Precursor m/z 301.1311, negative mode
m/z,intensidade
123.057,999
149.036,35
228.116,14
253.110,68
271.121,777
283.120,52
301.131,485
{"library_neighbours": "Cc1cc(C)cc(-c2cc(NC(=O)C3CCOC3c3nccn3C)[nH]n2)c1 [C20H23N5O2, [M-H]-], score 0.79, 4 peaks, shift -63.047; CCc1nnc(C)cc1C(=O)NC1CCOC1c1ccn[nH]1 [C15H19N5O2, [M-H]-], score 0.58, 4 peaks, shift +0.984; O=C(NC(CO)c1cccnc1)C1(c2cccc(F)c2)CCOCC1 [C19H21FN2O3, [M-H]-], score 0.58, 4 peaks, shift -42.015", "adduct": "[M-H]-", "formula": "C15H18N4O3", "precursor_ion": "C15H17N4O3-", "fragments": "283.120 C15H15N4O2-; 271.121 C14H15N4O2-; 253.110 C14H13N4O-; 149.036 C7H5N2O2-; 123.057 C6H7N2O-", "neutral_losses": "H2O (water) to 283.120, CH2O (formaldehyde) to 271.121", "smiles": "Cc1ccc(O)c(NC(=O)C2CCOC2c2ccnn2C)n1", "instrument": "Bruker timsTOF Pro 2", "collision_energy": "20 eV", "ccs": "170.7"}
